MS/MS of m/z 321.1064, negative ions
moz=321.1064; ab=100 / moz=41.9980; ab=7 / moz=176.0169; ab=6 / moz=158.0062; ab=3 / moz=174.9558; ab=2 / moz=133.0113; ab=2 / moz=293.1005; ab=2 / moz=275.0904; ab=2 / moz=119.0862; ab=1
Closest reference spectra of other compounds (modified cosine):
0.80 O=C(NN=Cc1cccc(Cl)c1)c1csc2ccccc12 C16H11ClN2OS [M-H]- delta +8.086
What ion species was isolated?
[M-H]-
Top-ranked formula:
C19H18N2OS
Top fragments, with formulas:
176.0169 C9H6NOS-; 158.0062 C9H4NS-; 41.9980 CNO-
Structure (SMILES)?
Cc1cc(C)c(C=NNC(=O)c2csc3ccccc23)c(C)c1
Instrument:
Orbitrap ID-X
Which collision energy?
20% (normalized)
